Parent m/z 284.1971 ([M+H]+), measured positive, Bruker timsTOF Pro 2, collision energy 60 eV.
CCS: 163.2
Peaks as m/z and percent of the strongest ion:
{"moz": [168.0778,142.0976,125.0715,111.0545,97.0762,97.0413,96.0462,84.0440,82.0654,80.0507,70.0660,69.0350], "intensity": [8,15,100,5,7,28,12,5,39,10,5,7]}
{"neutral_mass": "283.1896", "formula": "C14H25N3O3", "fragments": "125.0715 C6H9N2O+, 97.0413 C4H5N2O+, 82.0654 C5H8N+", "smiles": "CC(C)N1C(=O)NC2CN(C(=O)CC(C)(C)O)CCC21"}
